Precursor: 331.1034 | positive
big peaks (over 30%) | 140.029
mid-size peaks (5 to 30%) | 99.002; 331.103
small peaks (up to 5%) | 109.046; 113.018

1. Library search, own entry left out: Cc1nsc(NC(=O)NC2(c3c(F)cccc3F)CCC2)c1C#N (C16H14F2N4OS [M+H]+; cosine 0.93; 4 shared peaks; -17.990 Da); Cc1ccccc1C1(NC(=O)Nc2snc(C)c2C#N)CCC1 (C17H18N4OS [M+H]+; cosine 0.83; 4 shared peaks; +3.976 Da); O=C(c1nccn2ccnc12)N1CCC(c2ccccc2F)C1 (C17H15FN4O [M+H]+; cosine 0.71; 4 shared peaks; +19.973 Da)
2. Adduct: [M+H]+
3. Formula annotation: C16H15FN4OS
4. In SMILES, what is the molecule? Cc1nsc(NC(=O)NC2CC(c3ccc(F)cc3)C2)c1C#N
5. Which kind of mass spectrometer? Bruker timsTOF Pro 2
6. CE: stepped 20/40/60 eV
7. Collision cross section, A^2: 185.8
